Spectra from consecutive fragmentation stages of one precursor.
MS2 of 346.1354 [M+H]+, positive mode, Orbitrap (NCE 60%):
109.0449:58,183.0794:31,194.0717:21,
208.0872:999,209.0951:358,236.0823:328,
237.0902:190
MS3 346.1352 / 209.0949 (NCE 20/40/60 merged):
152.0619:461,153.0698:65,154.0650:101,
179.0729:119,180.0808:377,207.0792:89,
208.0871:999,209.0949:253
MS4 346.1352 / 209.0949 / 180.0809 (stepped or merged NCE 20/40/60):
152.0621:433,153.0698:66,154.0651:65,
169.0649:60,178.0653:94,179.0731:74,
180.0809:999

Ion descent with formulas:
C21H17FN3O+, minus C8H6FO gives C13H11N3+, minus HN2 gives C13H10N+
Write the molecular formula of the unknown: C21H16FN3O. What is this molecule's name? LolCDE-IN-1. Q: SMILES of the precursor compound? Fc1ccc(COc2cccc(-c3[nH]ncc3-c3ccncc3)c2)cc1.
